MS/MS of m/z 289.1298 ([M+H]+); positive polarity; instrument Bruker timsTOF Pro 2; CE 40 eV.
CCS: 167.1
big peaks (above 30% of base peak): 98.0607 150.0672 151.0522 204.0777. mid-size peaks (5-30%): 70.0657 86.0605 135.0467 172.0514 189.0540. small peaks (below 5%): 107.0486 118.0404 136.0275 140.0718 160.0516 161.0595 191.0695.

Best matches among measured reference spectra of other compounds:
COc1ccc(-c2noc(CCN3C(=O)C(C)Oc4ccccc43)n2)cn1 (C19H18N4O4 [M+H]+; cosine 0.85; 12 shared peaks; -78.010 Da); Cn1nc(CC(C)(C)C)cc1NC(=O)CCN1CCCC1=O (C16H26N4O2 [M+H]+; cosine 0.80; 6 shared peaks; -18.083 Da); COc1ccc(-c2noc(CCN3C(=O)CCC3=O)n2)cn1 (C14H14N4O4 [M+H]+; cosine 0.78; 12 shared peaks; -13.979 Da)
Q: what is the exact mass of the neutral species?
288.1222
MolecularFormula:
C14H16N4O3
How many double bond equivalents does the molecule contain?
9
Annotated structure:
C(CN1CCCC1=O)c1nc(-c2ccc(OC)nc2)no1
